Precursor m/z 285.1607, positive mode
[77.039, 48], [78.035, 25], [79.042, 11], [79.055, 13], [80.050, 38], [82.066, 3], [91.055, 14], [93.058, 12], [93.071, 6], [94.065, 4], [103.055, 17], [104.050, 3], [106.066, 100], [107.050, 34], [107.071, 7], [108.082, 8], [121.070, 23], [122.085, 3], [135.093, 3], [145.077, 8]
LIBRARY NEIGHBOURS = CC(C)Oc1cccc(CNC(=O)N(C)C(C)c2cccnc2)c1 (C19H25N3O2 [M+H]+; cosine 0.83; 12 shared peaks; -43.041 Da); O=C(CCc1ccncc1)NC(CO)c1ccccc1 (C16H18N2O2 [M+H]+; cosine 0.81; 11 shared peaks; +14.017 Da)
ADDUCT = [M+H]+
FORMULA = C17H20N2O2
SMILES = c1ncccc1C(C)N(C)C(=O)CCc1cccc(O)c1
NAME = 3-(3-hydroxyphenyl)-N-methyl-N-[(1S)-1-(pyridin-3-yl)ethyl]propanamide
INSTRUMENT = Bruker timsTOF Pro 2
COLLISION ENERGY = 60 eV
